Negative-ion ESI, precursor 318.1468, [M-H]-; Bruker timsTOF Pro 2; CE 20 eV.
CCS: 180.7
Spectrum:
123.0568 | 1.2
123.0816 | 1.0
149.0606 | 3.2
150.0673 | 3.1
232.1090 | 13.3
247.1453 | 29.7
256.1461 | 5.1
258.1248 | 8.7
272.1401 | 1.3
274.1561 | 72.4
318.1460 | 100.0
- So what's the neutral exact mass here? 319.1532
- Can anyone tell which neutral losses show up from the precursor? CO2 (carbon dioxide) to 274.1561
- Give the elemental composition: C16H21N3O4
- Which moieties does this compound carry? carboxylic acid, amide, furan, pyrazole
- What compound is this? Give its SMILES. CCc1cc(C(=O)Nc2cnn(C(C)(C)C(=O)O)c2)oc1CC
- Name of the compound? 2-[4-(4,5-diethylfuran-2-amido)-1H-pyrazol-1-yl]-2-methylpropanoic acid
